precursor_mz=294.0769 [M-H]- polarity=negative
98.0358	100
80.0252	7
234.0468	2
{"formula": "C12H14ClN5O2", "rdbe": "8", "smiles": "COC(CNC(=O)Cn1cnnn1)c1cccc(Cl)c1", "instrument": "Bruker timsTOF Pro 2", "collision_energy": "20/40/60 eV combined", "ccs": "167.6"}
